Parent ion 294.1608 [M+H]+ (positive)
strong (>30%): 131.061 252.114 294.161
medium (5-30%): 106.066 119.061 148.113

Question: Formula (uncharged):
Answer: C18H19N3O
Question: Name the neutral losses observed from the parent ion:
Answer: C3H6 (propene) to 252.114
Question: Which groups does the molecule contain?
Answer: amide, benzene ring, pyrazole
Question: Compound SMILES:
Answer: CC(C)N(C(=O)Cn1ncc2ccccc21)c1ccccc1
Question: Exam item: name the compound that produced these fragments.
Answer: 2-(1H-indazol-1-yl)-N-phenyl-N-(propan-2-yl)acetamide
Question: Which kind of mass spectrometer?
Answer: Bruker timsTOF Pro 2
Question: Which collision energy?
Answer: 20 eV
Question: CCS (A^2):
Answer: 168.5
